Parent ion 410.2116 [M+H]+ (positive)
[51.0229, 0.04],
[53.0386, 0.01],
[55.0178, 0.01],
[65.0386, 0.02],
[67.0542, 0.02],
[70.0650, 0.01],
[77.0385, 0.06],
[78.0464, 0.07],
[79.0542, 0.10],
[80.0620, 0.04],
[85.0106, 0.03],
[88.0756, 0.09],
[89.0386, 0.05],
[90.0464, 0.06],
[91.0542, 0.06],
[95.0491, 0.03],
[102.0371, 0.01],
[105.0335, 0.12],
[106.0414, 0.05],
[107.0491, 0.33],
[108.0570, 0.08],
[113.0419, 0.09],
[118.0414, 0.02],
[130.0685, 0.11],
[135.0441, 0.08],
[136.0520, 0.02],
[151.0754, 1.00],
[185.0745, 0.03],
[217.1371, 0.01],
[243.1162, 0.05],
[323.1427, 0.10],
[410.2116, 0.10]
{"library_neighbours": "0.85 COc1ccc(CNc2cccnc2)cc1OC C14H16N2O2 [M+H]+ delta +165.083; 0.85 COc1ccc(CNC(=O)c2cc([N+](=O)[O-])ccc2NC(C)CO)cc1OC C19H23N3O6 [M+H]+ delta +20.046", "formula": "C20H31N3O4S", "fragments": "323.1427 C16H23N2O3S+; 151.0754 C9H11O2+; 130.0685 C6H12NS+; 113.0419 C6H9S+; 107.0491 C7H7O+; 105.0335 C7H5O+; 88.0756 C4H10NO+; 79.0542 C6H7+", "neutral_losses": "C4H9NO (morpholine) to 323.1427", "diagnostic_ions": "107.0491 = hydroxybenzyl, 77.0385 = phenyl", "smiles": "COc1ccc(CNC(=O)NCC2(N3CCOCC3)CCSCC2)cc1OC", "instrument": "Orbitrap ID-X, MSn scans merged into one pseudo-MS2", "collision_energy": "merged NCE 20/30/40/60"}
